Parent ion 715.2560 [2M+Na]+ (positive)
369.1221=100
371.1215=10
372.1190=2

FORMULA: C16H21F3N2OS
INSTRUMENT: Bruker timsTOF Pro 2
COLLISION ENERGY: 40 eV
CCS: 255.9
